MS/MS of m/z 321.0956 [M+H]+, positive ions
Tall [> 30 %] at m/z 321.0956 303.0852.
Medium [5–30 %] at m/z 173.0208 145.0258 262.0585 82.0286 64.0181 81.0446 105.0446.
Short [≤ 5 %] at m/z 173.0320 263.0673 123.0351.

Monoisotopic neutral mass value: 320.0885. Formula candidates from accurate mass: C15H11F3N4O (-0.5 ppm), C9H13FN6O6 (+0.8 ppm), C10H21ClO9 (+2.9 ppm), C12H17F5O2S (+4.3 ppm), C10H20ClF2N2O3P (+4.7 ppm); 40 CHNOPSFCl formulas within 5 ppm. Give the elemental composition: C15H11F3N4O. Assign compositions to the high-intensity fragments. 303.0852 C15H10F3N4+, 173.0208 C8H4F3O+, 145.0258 C7H4F3+. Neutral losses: H2O (water) to 303.0852. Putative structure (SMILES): Cc1nc2c(NC(=O)c3cccc(C(F)(F)F)c3)cccn2n1. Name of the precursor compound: N-{2-METHYL-[1,2,4]TRIAZOLO[1,5-A]PYRIDIN-8-YL}-3-(TRIFLUOROMETHYL)BENZAMIDE. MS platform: Orbitrap ID-X, MSn scans merged into one pseudo-MS2. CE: NCE 15/20/30/40/60 merged.
